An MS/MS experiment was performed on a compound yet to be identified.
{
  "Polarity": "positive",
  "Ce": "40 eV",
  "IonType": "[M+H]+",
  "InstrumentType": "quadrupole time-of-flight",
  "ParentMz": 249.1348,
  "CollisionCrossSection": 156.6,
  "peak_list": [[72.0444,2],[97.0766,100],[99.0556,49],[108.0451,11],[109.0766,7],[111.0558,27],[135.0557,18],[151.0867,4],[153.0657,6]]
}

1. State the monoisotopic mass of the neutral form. 248.1273
2. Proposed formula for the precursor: C12H17N4O2+
3. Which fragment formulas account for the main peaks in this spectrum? 111.0558 C5H7N2O+, 99.0556 C4H7N2O+, 97.0766 C5H9N2+
4. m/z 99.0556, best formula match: C4H7N2O+
5. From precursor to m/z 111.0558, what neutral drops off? C7H10N2O
6. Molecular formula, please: C12H16N4O2
7. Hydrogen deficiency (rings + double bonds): 7
8. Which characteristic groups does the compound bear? amide, pyrazole
9. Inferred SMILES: n1oc(C)cc1NC(=O)CCn1nc(C)cc1C
